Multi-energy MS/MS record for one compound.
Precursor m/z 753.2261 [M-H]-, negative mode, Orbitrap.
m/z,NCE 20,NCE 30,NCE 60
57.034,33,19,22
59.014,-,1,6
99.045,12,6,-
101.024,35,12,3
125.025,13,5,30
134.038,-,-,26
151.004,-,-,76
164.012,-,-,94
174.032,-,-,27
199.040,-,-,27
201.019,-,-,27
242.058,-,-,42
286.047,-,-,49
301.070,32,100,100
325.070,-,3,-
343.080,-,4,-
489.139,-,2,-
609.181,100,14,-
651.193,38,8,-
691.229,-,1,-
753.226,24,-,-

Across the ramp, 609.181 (C28H33O15-) is the base peak at the low end and 301.070 (C16H13O6-) at the high end.
1. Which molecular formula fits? C34H42O19
2. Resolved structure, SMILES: COc1cc(C2CC(=O)c3c(O)cc(OC4OC(COC(=O)CC(C)(O)CC(=O)O)C(O)C(O)C4OC4OC(C)C(O)C(O)C4O)cc3O2)ccc1O
